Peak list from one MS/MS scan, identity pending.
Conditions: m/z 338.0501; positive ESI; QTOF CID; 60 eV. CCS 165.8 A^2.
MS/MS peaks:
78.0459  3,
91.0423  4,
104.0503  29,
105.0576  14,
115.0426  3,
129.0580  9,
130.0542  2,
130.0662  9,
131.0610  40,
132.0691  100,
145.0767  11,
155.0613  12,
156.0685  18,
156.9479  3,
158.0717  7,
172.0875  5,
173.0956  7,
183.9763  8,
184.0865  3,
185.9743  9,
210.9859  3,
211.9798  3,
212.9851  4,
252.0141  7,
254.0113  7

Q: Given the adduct [M+H]+, what is the neutral mass? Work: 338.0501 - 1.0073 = 337.0428 Da.
The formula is C14H16BrN3O2 (+0.7 ppm, RDBE 8).
Given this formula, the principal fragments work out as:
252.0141 C10H11BrN3+, loss of C4H6O2
184.0865 C11H10N3+, loss of C3H7BrO2
172.0875 C10H10N3+, loss of C4H7BrO2
156.0685 C10H8N2+, loss of C4H9BrNO2
155.0613 C10H7N2+, loss of C4H10BrNO2
Fragmentation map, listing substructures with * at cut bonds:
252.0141 *Nc1cc(C)nn1-c1cccc(Br)c1
172.0875 *Nc1cc(C)nn1-c1cccc(*)c1
156.0685 *c1cccc(-n2nc(C)cc2*)c1
155.0613 *c1cccc(-n2nc(C)cc2*)c1
Solution: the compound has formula C14H16BrN3O2 and SMILES COCCC(=O)Nc1cc(C)nn1-c1cccc(Br)c1.
